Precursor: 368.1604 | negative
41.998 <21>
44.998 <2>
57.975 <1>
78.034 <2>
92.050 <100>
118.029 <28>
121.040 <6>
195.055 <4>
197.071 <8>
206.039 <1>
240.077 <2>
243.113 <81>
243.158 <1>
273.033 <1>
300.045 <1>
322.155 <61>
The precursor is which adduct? [M+HCOO]-
Elemental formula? C19H21N3O2
SMILES: O=C(Nc1cccc(C(=O)NC2CCCCC2)c1)c1cccnc1
Instrument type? Orbitrap ID-X
Energy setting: NCE 60
